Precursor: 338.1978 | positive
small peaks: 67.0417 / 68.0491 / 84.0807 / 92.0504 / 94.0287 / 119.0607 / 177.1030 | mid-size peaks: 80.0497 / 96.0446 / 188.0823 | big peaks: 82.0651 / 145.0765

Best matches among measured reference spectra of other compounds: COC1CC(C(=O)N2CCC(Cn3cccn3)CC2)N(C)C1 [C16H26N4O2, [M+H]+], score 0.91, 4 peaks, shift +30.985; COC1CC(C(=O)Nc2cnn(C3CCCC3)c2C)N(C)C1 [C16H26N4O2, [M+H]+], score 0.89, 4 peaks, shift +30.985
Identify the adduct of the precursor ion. [M+H]+
Assigned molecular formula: C19H23N5O
Double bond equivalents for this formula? 11
Tentative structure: CC(NC(=O)c1cccn1C1CCNCC1)c1nc2ccccc2[nH]1
Instrument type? Bruker timsTOF Pro 2
Collision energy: 40 eV
CCS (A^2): 186.1
